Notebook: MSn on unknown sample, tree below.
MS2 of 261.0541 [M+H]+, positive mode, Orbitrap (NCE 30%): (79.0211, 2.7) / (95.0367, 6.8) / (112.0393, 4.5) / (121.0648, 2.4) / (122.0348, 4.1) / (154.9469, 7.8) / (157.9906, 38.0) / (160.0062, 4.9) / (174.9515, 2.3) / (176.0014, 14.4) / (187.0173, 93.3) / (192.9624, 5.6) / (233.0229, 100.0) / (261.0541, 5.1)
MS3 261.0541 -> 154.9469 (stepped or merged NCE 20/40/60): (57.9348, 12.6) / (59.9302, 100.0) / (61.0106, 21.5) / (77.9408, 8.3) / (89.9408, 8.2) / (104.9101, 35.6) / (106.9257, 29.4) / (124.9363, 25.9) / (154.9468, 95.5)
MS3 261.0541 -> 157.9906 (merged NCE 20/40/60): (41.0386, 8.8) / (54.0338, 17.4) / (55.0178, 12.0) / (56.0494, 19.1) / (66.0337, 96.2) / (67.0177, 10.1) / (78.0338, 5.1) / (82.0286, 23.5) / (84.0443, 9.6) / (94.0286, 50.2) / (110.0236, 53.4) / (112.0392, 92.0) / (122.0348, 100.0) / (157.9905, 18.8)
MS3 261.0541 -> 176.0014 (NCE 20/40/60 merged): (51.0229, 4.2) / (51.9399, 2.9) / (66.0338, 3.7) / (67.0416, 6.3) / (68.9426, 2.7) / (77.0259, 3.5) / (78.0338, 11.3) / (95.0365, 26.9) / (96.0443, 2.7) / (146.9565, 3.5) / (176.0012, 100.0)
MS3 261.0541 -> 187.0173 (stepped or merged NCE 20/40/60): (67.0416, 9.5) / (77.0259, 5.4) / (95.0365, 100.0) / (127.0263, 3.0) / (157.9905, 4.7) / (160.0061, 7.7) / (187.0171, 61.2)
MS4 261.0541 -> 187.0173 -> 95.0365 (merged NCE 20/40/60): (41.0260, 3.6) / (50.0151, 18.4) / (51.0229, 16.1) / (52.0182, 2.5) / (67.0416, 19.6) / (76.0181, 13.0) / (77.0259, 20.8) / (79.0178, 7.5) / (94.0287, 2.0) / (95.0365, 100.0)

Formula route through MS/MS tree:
C9H13N2O5S+ -(C4H9NO2)-> C5H4NO3S+
C9H13N2O5S+ -(C3H6O2)-> C6H7N2O3S+ -(CH2NO2S)-> C5H5NO+
formula: C9H12N2O5S
smiles: CCOc1ccc(S(=O)(=O)NCC(=O)O)cn1
